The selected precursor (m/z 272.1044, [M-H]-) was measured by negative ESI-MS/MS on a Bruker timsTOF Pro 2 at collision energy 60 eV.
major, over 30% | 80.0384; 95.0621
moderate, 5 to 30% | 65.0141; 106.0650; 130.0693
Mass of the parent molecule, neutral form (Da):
273.1113
Which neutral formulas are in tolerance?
C14H15N3O3 (+1.2 ppm), C7H21ClN5O2P (-1.7 ppm), C9H16ClN7O (+4.4 ppm), C8H16N7O2P (+5.0 ppm), C8H20ClN3O5 (+9.3 ppm); 25 CHNOPSFCl formulas within 10 ppm
Write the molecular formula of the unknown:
C14H15N3O3
Which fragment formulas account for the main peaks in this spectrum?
106.0650 C7H8N-; 95.0621 C5H7N2-; 80.0384 C4H4N2-; 65.0141 C3HN2-
Connectivity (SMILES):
CCc1cc(C(=O)Nc2ccc(C)c(C(=O)O)c2)n[nH]1
